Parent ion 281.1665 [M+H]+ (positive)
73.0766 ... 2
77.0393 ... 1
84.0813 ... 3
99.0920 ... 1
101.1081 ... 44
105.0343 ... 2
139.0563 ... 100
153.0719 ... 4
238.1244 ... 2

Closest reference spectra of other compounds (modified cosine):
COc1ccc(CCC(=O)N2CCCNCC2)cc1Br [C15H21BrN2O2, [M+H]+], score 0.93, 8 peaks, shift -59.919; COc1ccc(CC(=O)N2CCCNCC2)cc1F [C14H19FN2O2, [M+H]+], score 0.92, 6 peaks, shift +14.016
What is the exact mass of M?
280.1587
What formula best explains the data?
C15H21FN2O2
Canonical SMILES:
COc1ccc(CCC(=O)N2CCCNCC2)cc1F
Which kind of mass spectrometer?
Bruker timsTOF Pro 2
Collision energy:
40 eV
Collision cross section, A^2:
158.6
